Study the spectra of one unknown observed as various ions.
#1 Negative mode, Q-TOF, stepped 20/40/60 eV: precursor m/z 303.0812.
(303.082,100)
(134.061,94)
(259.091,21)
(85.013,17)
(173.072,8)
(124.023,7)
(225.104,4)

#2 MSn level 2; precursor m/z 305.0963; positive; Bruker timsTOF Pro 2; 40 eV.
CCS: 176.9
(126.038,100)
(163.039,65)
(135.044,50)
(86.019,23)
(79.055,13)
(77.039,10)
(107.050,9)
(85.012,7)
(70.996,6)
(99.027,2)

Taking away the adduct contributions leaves 304.0885 from 303.0812 as [M-H]-; 304.0890 from 305.0963 as [M+H]+.
{"formula": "C15H16N2O3S", "fragments": "from the [M+H]+ precursor, 163.039 C9H7O3+, 135.044 C8H7O2+, 126.038 C6H8NS+, 79.055 C6H7+, 77.039 C6H5+", "smiles": "c1(C)nc(CNC(=O)c2cc(C)cc(C(=O)O)c2)sc1C"}
